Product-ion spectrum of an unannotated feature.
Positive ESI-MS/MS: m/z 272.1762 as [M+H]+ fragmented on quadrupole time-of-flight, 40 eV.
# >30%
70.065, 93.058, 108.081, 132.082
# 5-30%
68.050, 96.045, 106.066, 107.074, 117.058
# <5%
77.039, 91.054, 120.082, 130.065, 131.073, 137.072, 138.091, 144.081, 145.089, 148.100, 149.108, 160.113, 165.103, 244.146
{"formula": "C16H21N3O", "smiles": "CN(c1ccccc1)C1CCN(C(=O)CCCC#N)C1"}
